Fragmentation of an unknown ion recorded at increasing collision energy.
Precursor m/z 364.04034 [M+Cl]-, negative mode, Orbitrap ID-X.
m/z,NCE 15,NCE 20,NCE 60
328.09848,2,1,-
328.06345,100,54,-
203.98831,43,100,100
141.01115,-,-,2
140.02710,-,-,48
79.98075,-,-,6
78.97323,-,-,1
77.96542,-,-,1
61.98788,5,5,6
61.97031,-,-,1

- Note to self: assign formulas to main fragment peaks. 328.06345 C12H15ClN5O2S-
- Candidate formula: C12H16ClN5O2S
- 2D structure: c1cc(S(=O)(=O)NCc2nc(N(C)C)n[nH]2)cc(C)c1Cl
